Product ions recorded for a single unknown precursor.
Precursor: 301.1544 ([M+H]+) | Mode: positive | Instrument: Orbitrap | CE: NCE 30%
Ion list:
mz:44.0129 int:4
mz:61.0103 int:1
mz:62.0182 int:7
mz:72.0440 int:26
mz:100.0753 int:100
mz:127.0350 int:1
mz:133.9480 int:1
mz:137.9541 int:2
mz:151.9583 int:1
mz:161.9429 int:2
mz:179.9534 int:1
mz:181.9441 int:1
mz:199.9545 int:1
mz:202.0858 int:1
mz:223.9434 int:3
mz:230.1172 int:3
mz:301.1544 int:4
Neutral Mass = 300.1474
Precursor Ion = C17H21N2O3+
Formula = C17H20N2O3
Rdbe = 9
Smiles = CCN(CC)C(=O)Oc1cc(=O)n2c3c(cccc13)CCC2
